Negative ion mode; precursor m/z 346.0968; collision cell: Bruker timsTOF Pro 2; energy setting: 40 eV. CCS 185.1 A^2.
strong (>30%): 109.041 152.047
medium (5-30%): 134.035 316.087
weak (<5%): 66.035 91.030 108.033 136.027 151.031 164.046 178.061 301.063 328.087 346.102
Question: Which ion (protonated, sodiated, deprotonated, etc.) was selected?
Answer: [M-H]-
Question: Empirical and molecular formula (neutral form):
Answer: C17H18ClN3O3
Question: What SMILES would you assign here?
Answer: NC(=O)c1c[nH]c(C(=O)N2CC(CO)C(c3ccc(Cl)cc3)C2)c1
